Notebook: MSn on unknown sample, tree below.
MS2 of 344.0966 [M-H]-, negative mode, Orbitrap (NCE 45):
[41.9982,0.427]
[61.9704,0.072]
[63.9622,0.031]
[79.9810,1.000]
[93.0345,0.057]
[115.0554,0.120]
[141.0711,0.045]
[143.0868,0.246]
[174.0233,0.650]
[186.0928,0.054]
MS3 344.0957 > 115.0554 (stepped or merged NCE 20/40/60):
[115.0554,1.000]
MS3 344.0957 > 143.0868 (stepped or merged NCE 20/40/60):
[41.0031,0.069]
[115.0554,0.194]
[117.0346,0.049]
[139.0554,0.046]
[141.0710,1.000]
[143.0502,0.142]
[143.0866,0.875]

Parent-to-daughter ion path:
C18H18NO4S- -(C9H11NO4S)-> C9H7-
C18H18NO4S- -(C7H7NO4S)-> C11H11-
What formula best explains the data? C18H19NO4S. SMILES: Cc1cc(S(=O)(=O)NC(=O)C2CC23CCc2ccccc23)c(C)o1.
